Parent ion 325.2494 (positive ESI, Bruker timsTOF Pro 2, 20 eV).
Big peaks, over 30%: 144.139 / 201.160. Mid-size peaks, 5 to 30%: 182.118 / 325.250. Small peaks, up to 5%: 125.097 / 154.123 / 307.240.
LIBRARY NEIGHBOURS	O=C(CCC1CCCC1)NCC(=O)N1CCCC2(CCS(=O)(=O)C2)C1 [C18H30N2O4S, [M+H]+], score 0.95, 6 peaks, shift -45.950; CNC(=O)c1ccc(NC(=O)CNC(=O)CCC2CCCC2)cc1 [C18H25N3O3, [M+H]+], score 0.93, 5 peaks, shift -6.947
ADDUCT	[M+H]+
CANDIDATE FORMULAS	C15H33FN2O4 (-1.0 ppm), C18H32N2O3 (+2.6 ppm), C13H33ClN6O (+5.2 ppm), C23H32O (-9.8 ppm); 12 CHNOPSFCl formulas within 10 ppm
FORMULA	C18H32N2O3
FRAGMENTS	307.240 C18H31N2O2+, 201.160 C10H21N2O2+, 182.118 C10H16NO2+, 154.123 C9H16NO+, 144.139 C8H18NO+, 125.097 C8H13O+
SMILES	O=C(CC1CCCCC1)NCC(=O)N1CCC(CCCO)CC1
